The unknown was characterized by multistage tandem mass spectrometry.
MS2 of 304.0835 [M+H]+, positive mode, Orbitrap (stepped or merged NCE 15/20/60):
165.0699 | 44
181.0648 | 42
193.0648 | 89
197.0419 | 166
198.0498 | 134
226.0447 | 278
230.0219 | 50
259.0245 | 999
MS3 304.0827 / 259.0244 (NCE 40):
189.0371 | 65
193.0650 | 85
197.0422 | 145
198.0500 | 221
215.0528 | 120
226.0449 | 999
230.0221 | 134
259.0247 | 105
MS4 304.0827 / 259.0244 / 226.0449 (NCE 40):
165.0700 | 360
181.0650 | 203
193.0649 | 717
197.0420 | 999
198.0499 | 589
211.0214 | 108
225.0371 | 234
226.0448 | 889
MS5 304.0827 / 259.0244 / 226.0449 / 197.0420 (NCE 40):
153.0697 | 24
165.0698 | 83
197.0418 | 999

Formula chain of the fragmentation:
C16H18NOS2+, minus C2H7N gives C14H11OS2+, minus HS gives C14H10OS+, minus CHO gives C13H9S+
formula: C16H17NOS2
smiles: Cc1sc(CN(C)C)c2c1C(=O)c1ccccc1CS2
